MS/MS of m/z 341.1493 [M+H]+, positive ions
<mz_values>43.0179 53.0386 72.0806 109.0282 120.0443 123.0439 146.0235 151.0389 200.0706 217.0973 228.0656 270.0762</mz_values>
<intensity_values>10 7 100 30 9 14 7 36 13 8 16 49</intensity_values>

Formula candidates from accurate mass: C19H20N2O4 (-0.8 ppm), C15H24F3O3P (+1.5 ppm), C13H29N2O2PS2 (+3.6 ppm), C13H26Cl2N4O2 (-3.7 ppm), C9H22Cl2N10 (+4.2 ppm); 30 CHNOPSFCl formulas within 5 ppm
What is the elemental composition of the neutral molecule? C19H20N2O4
RDB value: 11
Give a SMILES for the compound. Cc1cc(=O)oc(C)c1C(=O)Nc1ccccc1C(=O)N1CCCC1
Which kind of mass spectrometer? Orbitrap ID-X
Collision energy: stepped or merged NCE 15/20/60
